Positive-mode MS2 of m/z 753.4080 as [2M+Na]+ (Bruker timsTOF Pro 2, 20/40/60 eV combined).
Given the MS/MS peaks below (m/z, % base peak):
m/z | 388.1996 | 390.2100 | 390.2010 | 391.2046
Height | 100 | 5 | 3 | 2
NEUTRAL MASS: 365.2103
FORMULA: C22H27N3O2
